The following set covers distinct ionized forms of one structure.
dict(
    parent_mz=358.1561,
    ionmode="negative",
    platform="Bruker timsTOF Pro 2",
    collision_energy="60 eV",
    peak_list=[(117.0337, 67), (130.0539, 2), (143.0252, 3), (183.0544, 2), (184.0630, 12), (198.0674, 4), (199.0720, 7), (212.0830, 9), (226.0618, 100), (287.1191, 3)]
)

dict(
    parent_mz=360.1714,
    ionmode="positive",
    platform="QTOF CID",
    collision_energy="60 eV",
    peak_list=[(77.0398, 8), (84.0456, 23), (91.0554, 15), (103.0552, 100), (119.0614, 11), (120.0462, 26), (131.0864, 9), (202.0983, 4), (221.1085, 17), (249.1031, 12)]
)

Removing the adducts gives 359.1634 from 358.1561 as [M-H]-, 359.1641 from 360.1714 as [M+H]+.
Determine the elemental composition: C22H21N3O2
Peak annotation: from the [M-H]- precursor, 226.0618 C12H8N3O2-, 212.0830 C12H10N3O-, 198.0674 C11H8N3O-, 184.0630 C11H8N2O-, 117.0337 C8H5O-
Identify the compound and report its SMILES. Cc1cc(=O)[nH]c(-c2ccc(NC(=O)C3(c4ccccc4)CCC3)cc2)n1
